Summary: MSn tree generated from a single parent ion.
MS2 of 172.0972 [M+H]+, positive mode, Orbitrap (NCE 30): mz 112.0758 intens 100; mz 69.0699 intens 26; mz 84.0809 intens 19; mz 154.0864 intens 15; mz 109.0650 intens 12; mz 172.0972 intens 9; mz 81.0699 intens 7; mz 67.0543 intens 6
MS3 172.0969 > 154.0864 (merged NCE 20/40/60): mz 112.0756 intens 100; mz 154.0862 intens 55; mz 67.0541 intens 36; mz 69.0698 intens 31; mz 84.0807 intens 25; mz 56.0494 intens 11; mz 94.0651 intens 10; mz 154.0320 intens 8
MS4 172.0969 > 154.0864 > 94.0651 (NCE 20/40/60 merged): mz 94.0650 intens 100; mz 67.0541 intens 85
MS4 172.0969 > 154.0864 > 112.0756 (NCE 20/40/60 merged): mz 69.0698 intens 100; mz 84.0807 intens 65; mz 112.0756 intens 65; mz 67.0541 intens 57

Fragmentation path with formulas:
C8H14NO3+ -(H2O)-> C8H12NO2+ -(C2H4O2)-> C6H8N+
C8H14NO3+ -(H2O)-> C8H12NO2+ -(C2H2O)-> C6H10NO+
Formula	C8H13NO3
Name	2-(7-oxoazepan-2-yl)acetic acid
Smiles	O=C(O)CC1CCCCC(=O)N1
